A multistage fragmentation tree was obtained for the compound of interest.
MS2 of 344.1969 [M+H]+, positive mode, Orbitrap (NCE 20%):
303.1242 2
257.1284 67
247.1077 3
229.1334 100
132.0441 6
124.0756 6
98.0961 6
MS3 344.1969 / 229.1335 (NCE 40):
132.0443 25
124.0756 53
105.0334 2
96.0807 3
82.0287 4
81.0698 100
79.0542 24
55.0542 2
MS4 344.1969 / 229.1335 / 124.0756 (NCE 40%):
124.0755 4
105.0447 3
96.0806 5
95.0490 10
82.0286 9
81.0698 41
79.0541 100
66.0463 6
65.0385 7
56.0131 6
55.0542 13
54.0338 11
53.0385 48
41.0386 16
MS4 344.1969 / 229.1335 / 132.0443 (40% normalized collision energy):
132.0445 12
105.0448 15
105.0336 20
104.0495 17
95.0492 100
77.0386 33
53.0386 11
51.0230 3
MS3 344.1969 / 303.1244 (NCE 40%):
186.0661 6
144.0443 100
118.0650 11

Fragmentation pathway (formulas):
C19H26N3O3+, minus C5H9NO2 gives C14H17N2O+, minus C7H7N gives C7H10NO+
C19H26N3O3+, minus C5H9NO2 gives C14H17N2O+, minus C6H11N gives C8H6NO+
{"formula": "C19H25N3O3", "smiles": "O1CCN(C(=O)C(NC(=O)N2CCCC3CC32)c2ccccc2)CC1", "name": "N-[2-(morpholin-4-yl)-2-oxo-1-phenylethyl]-2-azabicyclo[4.1.0]heptane-2-carboxamide"}
